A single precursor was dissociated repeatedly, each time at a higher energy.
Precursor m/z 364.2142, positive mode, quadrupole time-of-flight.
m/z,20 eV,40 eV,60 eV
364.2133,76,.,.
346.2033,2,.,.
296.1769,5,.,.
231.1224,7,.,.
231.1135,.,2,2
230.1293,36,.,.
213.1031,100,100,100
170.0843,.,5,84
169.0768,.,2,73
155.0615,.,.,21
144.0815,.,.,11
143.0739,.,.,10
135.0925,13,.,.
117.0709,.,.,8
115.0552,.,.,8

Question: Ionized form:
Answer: [M+H]+
Question: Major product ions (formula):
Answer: 230.1293 C13H16N3O+; 213.1031 C13H13N2O+; 170.0843 C11H10N2+; 169.0768 C11H9N2+; 135.0925 C8H11N2+
Question: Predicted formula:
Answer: C21H25N5O
Question: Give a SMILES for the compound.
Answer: Cc1cc(C)cc(-n2nc(C(=O)N3CCCCC3c3cn[nH]c3)cc2C)c1
